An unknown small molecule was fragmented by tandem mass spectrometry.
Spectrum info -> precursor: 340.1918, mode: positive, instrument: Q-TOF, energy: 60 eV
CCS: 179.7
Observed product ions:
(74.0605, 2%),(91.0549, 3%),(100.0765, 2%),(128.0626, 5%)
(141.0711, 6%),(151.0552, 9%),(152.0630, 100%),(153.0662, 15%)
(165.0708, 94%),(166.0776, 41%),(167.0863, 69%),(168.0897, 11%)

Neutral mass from [M+H]+: 340.1918 - 1.0073 = 339.1845 Da.
formula_candidates=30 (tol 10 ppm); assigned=C21H25NO3; error=+3.2 ppm; rdbe=10
How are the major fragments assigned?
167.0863 C13H11+, loss of C8H15NO3
165.0708 C13H9+, loss of C8H17NO3
Q: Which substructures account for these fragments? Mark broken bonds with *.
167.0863 *C(c1ccccc1)c1ccccc1
165.0708 *C(c1ccccc1)c1ccccc1
Answer: C21H25NO3, CCOCC1CN(C(=O)C(c2ccccc2)c2ccccc2)CCO1
